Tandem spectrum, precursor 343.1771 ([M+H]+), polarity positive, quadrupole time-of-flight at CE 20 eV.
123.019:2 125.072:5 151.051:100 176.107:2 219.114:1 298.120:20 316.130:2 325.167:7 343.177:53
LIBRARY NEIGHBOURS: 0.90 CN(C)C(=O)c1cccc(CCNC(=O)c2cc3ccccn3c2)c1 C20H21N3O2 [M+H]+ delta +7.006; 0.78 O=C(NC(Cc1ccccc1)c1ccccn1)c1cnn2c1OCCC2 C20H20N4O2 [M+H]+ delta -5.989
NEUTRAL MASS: 342.1692
FORMULA: C18H22N4O3
FRAGMENTS: 325.167 C18H21N4O2+; 298.120 C16H16N3O3+; 151.051 C7H7N2O2+; 125.072 C6H9N2O+
NEUTRAL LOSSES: H2O (water) to 325.167, C2H7N (dimethylamine or ethylamine) to 298.120
SMILES: O=C(c1cccc(CCNC(=O)c2cnn3c2OCCC3)c1)N(C)C
